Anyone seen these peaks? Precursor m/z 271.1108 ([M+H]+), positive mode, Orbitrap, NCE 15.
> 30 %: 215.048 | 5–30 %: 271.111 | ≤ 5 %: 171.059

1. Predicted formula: C12H18N2O3S
2. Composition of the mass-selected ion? C12H19N2O3S+
3. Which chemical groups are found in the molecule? carbamate; benzene ring
4. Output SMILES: CC(C)(C)OC(=O)Nc1cccc(S(C)(=N)=O)c1
